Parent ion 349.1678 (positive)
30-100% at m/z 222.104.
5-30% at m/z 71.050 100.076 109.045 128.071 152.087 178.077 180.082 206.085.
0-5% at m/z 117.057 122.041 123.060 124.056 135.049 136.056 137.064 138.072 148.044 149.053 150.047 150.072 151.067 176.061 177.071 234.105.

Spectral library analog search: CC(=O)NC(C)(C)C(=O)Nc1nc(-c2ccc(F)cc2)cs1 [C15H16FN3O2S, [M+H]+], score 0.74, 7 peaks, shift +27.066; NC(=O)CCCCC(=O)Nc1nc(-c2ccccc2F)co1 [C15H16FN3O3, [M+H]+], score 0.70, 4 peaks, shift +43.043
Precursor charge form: [M+H]+
Monoisotopic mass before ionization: 348.1598
Identify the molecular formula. C17H21FN4O3
Elucidated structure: NCC1CCOC1c1nc(-c2ccc(N3CCOCC3)c(F)c2)no1
MS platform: Bruker timsTOF Pro 2
Collision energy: 40 eV
Collision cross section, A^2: 193.4
